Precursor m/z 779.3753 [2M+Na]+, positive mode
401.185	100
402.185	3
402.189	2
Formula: C23H26N2O3
Precursor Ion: C46H52N4NaO6+
Instrument: Bruker timsTOF Pro 2
Collision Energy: 20 eV
Ccs: 277.0
